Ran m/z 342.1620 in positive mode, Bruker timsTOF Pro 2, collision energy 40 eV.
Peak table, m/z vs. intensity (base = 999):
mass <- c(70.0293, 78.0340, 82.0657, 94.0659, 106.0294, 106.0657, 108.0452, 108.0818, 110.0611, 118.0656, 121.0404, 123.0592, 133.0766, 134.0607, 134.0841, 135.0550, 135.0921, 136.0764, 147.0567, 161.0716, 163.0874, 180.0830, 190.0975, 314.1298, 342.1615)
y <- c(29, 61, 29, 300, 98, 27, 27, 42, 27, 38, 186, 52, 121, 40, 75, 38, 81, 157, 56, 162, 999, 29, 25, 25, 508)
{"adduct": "[M+H]+", "fragments": "135.0921 C8H11N2+; 135.0550 C7H7N2O+; 134.0841 C8H10N2+; 133.0766 C8H9N2+; 123.0592 C8H8F+; 118.0656 C8H8N+; 78.0340 C5H4N+", "formula": "C19H20FN3O2", "groups": "amide, benzene ring, pyridine, morpholine, aryl fluoride", "smiles": "O=C(c1ccc(NC2CC2)nc1)N1CCOC(c2ccc(F)cc2)C1"}
